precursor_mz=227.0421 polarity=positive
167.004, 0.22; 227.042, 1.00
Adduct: [M+Na]+
Formula: C10H8N2O3
Instrument: Orbitrap ID-X
Collision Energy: NCE 20%
